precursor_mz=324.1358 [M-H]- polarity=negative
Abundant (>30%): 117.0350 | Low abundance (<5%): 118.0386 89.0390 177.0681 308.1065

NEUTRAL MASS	325.1426
FORMULA	C18H19N3O3
RDBE	11
GROUPS	amide, benzene ring, furan, pyrazole
SMILES	Cn1cc(C2OCCCC2NC(=O)c2coc3ccccc23)cn1
INSTRUMENT	Bruker timsTOF Pro 2
COLLISION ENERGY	40 eV
CCS	180.5
